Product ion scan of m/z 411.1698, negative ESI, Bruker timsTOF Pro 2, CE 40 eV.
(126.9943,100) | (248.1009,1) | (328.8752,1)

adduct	[M+HCOO]-
neutral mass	366.1710
formula	C19H27ClN2O3
groups	alcohol, urea, benzene ring, piperidine, aryl chloride
smiles	C1CCC2(O)CCN(C(=O)NCC(C)Oc3ccc(Cl)cc3)CC2C1
name	N-[(2S)-2-(4-chlorophenoxy)propyl]-4a-hydroxy-decahydroisoquinoline-2-carboxamide
